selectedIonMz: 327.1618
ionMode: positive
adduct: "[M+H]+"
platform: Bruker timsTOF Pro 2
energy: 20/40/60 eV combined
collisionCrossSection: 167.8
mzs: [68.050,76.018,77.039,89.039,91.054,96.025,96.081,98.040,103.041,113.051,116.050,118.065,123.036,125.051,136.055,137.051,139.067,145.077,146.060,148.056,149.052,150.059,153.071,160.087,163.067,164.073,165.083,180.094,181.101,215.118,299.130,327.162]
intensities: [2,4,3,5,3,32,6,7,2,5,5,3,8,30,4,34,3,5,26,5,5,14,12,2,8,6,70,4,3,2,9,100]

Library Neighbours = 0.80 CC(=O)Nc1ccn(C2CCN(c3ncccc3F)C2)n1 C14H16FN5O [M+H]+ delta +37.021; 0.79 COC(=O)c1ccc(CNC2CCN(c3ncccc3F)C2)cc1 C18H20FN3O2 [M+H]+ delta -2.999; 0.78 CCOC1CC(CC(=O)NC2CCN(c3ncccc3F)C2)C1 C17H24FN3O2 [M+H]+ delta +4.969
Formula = C18H19FN4O
Fragments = 165.083 C9H10FN2+, 137.051 C7H6FN2+, 96.025 C5H3FN+
Groups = methoxy, secondary amine, nitrile, benzene ring, pyridine, pyrrolidine, aryl fluoride
Smiles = COc1cc(CNC2CCN(c3ncccc3F)C2)ccc1C#N
